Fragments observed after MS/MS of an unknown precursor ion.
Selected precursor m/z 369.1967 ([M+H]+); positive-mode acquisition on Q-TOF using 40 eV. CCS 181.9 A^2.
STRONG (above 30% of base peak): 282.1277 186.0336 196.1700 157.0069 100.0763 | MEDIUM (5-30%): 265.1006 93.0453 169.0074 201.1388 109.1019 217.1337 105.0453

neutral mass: 368.1882
precursor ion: C17H29N4O3S+
formula: C17H28N4O3S
rdbe: 6
smiles: NS(=O)(=O)c1cccnc1NCC1(CN2CCOCC2)CCCCC1
